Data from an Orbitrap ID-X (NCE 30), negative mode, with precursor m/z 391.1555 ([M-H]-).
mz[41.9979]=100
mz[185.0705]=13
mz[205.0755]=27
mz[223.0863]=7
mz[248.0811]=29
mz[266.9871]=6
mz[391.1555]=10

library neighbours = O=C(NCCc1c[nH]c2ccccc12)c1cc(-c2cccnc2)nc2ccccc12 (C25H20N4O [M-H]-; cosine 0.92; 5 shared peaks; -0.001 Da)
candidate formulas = C19H27F3O3S (-1.3 ppm), C10H18F6N10 (+2.0 ppm), C25H20N4O (-2.4 ppm), C14H25FN6O4S (-3.6 ppm); 64 CHNOPSFCl formulas within 5 ppm
formula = C25H20N4O
fragments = 248.0811 C15H10N3O-, 205.0755 C14H9N2-, 185.0705 C11H9N2O-, 41.9979 CNO-
diagnostic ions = 41.9979 = cyanate
smiles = O=C(NCCc1c[nH]c2ccccc12)c1cc(-c2ccccn2)nc2ccccc12
